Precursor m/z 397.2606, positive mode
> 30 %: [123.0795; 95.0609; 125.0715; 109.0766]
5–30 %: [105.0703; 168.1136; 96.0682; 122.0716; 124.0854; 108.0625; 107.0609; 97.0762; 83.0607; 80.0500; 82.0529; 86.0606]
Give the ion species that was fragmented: [M+H]+
Formula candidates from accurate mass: C14H34FN8O2P (+1.7 ppm), C23H32N4O2 (+2.0 ppm), C18H32F4N4O (+5.3 ppm), C15H33FN6O5 (+9.3 ppm); 43 CHNOPSFCl formulas within 10 ppm
Provide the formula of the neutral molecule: C23H32N4O2
Determine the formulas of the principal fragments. 168.1136 C8H14N3O+; 125.0715 C6H9N2O+; 122.0716 C6H8N3+; 109.0766 C6H9N2+; 107.0609 C6H7N2+; 105.0703 C8H9+; 97.0762 C5H9N2+; 95.0609 C5H7N2+
Identify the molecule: N-[2-(4-cyclohexylphenyl)ethyl]-2-(1-methyl-1H-pyrazol-4-yl)morpholine-4-carboxamide
Best-matching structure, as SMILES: C1C(c2cnn(C)c2)OCCN1C(=O)NCCc1ccc(C2CCCCC2)cc1
Instrument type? Bruker timsTOF Pro 2
Energy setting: 60 eV
Collision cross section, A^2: 194.8
